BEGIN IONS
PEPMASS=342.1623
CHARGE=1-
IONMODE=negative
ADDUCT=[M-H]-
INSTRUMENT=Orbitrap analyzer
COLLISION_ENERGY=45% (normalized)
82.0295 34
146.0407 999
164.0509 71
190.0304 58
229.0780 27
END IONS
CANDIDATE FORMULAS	C19H22FN3O2 (-0.1 ppm), C15H31Cl2NO3 (+4.3 ppm), C11H29N5O3S2 (-4.7 ppm), C14H31ClNO4P (+4.8 ppm); 23 CHNOPSFCl formulas within 5 ppm
FORMULA	C19H22FN3O2
FRAGMENTS	146.0407 C9H5FN-, 82.0295 C4H4NO-
SMILES	O=C(NCC1CCN1C1CCOCC1)c1cc(F)c2ncccc2c1
